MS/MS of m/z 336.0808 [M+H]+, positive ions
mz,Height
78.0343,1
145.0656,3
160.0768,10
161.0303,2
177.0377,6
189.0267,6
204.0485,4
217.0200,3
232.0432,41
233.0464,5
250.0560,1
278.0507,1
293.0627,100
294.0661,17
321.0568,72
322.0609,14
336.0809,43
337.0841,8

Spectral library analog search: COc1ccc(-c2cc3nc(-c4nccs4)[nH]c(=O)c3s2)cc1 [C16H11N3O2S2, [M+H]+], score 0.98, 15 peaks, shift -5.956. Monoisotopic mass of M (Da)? 335.0728. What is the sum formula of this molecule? C18H13N3O2S. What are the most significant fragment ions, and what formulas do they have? 321.0568 C17H11N3O2S+. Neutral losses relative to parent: CH3 (a methyl radical) to 321.0568. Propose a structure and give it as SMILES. COc1ccc(-c2cc3[nH]c(-c4ccccn4)nc(=O)c3s2)cc1. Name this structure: 6-(4-methoxyphenyl)-2-(pyridin-2-yl)-1H,4H-thieno[3,2-d]pyrimidin-4-one. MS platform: Bruker timsTOF Pro 2. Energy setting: 40 eV. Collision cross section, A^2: 176.5.
